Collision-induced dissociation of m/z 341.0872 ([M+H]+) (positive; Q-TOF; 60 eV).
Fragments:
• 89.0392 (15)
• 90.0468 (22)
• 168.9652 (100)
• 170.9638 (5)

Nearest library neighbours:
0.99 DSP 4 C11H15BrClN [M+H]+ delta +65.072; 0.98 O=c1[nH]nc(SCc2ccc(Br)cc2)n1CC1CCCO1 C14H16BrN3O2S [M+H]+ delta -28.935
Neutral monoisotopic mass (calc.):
340.0786
Which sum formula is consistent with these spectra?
C15H21BrN2O2
Identify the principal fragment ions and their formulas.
168.9652 C7H6Br+; 90.0468 C7H6+; 89.0392 C7H5+
Connectivity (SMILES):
CNC(=O)C1(COC)CCCN1Cc1ccccc1Br
